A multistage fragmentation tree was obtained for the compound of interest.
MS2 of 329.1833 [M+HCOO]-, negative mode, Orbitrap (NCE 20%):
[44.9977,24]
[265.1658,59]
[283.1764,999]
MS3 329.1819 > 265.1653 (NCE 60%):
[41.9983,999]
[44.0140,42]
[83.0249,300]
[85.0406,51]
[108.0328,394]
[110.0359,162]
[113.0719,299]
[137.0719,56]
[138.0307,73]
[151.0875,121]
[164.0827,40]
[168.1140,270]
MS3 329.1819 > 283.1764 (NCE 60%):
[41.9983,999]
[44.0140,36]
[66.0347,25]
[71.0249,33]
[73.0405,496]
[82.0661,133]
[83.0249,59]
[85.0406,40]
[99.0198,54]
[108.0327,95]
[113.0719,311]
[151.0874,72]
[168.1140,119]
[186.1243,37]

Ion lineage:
C14H25N4O5- -(CH4O3)-> C13H21N4O2-
C14H25N4O5- -(CH2O2)-> C13H23N4O3-
Which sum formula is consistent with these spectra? C13H24N4O3. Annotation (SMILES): CC(C)CC(NC(=O)C1CCCN1)C(=O)NCC(N)=O. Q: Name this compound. Melanostatin. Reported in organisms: Streptomyces clavifer.
